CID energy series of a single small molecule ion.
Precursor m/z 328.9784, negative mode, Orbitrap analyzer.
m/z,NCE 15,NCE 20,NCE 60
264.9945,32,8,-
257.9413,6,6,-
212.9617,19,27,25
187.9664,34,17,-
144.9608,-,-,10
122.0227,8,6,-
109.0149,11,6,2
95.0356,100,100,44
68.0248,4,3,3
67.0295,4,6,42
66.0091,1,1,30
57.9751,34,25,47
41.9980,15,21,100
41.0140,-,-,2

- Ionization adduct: [M-H]-
- Candidate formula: C10H8Cl2N6OS
- Give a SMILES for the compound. n1c(NC(=S)NC(=O)c2cc(Cl)ccc2Cl)nnn1C
